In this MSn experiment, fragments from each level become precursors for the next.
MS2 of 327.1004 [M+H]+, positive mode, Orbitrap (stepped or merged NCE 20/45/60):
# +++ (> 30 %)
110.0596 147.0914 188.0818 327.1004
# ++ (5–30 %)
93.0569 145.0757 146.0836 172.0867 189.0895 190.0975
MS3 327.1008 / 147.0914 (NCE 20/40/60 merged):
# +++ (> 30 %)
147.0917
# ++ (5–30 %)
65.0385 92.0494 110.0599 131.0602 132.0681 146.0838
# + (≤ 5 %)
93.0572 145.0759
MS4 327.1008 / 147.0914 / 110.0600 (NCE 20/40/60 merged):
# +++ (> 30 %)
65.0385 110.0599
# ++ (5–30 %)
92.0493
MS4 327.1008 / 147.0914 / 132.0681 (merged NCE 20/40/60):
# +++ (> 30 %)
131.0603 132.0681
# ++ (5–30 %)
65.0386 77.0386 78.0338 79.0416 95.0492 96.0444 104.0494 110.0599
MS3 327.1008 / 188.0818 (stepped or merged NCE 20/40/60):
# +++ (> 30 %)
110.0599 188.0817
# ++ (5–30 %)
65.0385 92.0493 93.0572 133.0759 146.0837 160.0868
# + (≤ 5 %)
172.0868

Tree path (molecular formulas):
C17H16ClN4O+, minus C8H5ClN2O gives C9H11N2+, minus CH3 gives C8H8N2+
C17H16ClN4O+, minus C7H6ClN gives C10H10N3O+
Which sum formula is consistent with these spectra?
C17H15ClN4O
Write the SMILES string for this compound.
Cc1ccn2c(C(=O)NN=Cc3ccc(Cl)cc3)c(C)nc2c1
